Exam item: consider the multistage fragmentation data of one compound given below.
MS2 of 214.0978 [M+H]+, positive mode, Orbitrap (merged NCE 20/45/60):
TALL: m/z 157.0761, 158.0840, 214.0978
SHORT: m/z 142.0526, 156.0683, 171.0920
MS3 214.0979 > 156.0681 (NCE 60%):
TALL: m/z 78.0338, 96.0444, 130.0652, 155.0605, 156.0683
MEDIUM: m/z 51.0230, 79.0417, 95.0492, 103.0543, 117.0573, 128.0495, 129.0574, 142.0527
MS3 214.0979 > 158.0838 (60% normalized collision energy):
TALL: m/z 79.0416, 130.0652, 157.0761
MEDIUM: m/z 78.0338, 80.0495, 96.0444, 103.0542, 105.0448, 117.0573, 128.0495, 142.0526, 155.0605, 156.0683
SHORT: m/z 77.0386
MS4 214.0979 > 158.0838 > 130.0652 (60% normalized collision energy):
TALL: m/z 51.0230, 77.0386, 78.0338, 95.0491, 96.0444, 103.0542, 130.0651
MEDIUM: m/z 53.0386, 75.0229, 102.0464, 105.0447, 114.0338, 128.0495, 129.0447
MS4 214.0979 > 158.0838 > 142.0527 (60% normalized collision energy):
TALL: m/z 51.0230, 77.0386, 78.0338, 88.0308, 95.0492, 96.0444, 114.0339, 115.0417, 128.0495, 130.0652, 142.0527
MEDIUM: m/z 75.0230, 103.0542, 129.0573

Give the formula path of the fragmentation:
C12H12N3O+ -(C2H4NO)-> C10H8N2+
C12H12N3O+ -(C2H2NO)-> C10H10N2+ -(CH2N)-> C9H8N+
C12H12N3O+ -(C2H2NO)-> C10H10N2+ -(CH4)-> C9H6N2+
Q: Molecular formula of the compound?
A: C12H11N3O
Q: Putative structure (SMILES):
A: O=C1NCCc2[nH]c(-c3ccncc3)cc21
